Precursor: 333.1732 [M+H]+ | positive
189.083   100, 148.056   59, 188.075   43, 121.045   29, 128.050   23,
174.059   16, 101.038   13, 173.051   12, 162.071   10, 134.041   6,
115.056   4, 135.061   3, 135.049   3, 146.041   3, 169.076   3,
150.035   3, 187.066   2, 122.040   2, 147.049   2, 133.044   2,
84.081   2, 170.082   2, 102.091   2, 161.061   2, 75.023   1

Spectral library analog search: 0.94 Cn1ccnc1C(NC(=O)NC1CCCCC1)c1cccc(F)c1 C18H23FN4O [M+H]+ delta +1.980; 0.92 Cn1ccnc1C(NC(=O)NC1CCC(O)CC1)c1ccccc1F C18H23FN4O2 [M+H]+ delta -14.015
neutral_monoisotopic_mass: 332.1649
Candidate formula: C17H21FN4O2
What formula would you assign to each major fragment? 189.083 C11H10FN2+, 188.075 C11H9FN2+, 174.059 C10H7FN2+
Q: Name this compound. N-[(3-fluorophenyl)(1-methyl-1H-imidazol-2-yl)methyl]-4-hydroxypiperidine-1-carboxamide
Proposed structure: Cn1ccnc1C(NC(=O)N1CCC(O)CC1)c1cccc(F)c1
Instrument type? Bruker timsTOF Pro 2
CE: 60 eV
CCS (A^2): 178.4
